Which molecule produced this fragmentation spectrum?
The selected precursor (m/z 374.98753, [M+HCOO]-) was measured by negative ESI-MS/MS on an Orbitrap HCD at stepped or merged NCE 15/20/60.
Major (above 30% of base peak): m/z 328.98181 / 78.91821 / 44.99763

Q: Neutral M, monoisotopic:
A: 329.9892
Q: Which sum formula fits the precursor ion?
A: C17H12BrO5-
Q: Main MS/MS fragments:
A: 328.98181 C16H10BrO3-; 78.91821 Br-
Q: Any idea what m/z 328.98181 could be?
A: C16H10BrO3-
Q: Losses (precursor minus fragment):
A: CH2O2 (formic acid from the adduct) to 328.98181
Q: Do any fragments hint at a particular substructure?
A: 78.91821 = bromide
Q: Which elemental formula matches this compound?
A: C16H11BrO3
Q: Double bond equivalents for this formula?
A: 11
Q: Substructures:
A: ketone, phenol, benzene ring, furan, aryl bromide
Q: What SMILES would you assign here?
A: Cc1oc2ccc(O)cc2c1C(=O)c1ccc(Br)cc1
